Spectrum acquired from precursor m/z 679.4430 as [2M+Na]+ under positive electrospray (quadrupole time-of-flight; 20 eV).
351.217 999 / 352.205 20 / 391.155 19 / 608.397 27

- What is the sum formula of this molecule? C19H28N4O
